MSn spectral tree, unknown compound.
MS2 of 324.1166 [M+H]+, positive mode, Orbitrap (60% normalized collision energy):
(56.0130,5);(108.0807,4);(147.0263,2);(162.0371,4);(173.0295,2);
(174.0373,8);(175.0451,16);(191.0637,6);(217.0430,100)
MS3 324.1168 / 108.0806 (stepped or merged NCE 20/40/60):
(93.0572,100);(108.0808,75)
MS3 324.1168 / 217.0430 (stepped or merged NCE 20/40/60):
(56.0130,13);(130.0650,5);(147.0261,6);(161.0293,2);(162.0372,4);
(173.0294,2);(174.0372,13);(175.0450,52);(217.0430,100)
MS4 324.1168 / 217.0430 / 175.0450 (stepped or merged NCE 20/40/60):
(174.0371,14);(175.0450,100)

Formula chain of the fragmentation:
C18H18N3OS+, minus C11H8N2OS gives C7H10N+
C18H18N3OS+, minus C7H9N gives C11H9N2OS+, minus CNO gives C10H9NS+
Based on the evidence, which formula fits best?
C18H17N3OS
Structural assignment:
Cc1cccc(NC(=O)NCc2cncc(-c3ccsc3)c2)c1
